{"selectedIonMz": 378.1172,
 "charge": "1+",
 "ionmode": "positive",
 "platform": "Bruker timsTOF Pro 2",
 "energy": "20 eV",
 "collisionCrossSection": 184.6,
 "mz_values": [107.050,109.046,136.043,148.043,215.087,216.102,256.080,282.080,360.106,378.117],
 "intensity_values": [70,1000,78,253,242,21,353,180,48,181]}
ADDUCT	[M+H]+
FORMULA	C19H20FNO4S
NAME	N-(1,1-dioxo-1lambda6-thiolan-3-yl)-N-[(2-fluorophenyl)methyl]-2-phenoxyacetamide
SMILES	c1cccc(F)c1CN(C(=O)COc1ccccc1)C1CCS(=O)(=O)C1
